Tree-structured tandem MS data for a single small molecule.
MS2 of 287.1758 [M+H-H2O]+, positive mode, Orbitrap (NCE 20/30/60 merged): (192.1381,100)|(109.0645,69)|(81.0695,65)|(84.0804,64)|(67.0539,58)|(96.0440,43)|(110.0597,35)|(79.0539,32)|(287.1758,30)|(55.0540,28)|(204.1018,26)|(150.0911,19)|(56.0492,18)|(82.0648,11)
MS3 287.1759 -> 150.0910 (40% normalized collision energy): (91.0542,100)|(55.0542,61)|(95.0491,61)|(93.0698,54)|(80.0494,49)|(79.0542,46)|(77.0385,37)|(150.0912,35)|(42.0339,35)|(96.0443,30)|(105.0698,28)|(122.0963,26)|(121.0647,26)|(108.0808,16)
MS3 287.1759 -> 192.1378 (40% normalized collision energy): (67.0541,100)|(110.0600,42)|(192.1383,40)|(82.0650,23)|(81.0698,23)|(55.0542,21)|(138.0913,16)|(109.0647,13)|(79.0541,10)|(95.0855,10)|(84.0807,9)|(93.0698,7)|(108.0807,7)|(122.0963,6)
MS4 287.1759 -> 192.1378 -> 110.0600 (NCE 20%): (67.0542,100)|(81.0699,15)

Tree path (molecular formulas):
C17H23N2O2+ -(C8H11NO)-> C9H12NO+
C17H23N2O2+ -(C5H5NO)-> C12H18NO+ -(C6H10)-> C6H8NO+
- Formula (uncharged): C17H24N2O3
- Top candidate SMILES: CC(O)(CC(=O)N1CCC(Oc2ccccn2)CC1)C1CC1
